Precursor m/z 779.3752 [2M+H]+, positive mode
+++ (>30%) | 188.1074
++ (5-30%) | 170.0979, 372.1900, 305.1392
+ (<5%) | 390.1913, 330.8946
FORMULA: C22H23N5O2
PRECURSOR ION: C44H47N10O4+
FRAGMENTS: 305.1392 C18H17N4O+; 188.1074 C12H14NO+; 170.0979 C12H12N+
RDBE: 14
SMILES: O=C(Cn1cnc(-c2ccccc2)n1)NC(CN1CCCC1=O)c1ccccc1
NAME: N-[2-(2-oxopyrrolidin-1-yl)-1-phenylethyl]-2-(3-phenyl-1H-1,2,4-triazol-1-yl)acetamide
INSTRUMENT: Bruker timsTOF Pro 2
COLLISION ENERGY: 60 eV
CCS: 273.8
